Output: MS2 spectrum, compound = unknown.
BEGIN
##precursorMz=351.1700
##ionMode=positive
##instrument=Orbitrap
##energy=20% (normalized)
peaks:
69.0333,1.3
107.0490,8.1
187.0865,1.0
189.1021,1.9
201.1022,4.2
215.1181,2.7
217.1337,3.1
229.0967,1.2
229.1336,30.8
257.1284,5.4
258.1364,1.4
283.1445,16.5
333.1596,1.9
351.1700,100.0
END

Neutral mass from [M+H]+: 351.1700 - 1.0073 = 350.1627 Da.
28 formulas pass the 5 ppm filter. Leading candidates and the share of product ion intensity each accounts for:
C21H22N2O3 -0.9 ppm, 100%
C16H23ClN6O +1.5 ppm, 100%
C15H23N6O2P +2.0 ppm, 100%
C14H19FN8O2 +3.5 ppm, 98%
Candidate C21H22N2O3 preferred (-0.9 ppm, RDBE 12); candidates such as C16H23ClN6O achieve the same coverage only with more heteroatom kinds.
Proposed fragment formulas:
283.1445 C17H19N2O2+, loss of C4H4O
257.1284 C15H17N2O2+, loss of C6H6O
229.1336 C14H17N2O+, loss of C7H6O2
217.1337 C13H17N2O+, loss of C8H6O2
201.1022 C12H13N2O+, loss of C9H10O2
107.0490 C7H7O+, loss of C14H16N2O2
Explained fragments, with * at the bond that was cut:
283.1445 *N1CCCc2ccc(NC(=O)COc3ccccc3)cc21
257.1284 *CC(=O)Nc1ccc2c(c1)N(C(=O)C1CC1)CCC2
217.1337 *Nc1ccc2c(c1)N(C(=O)C1CC1)CCC2
107.0490 *COc1ccccc1
ID: C(=O)(COc1ccccc1)Nc1ccc2c(c1)N(C(=O)C1CC1)CCC2  FORMULA: C21H22N2O3
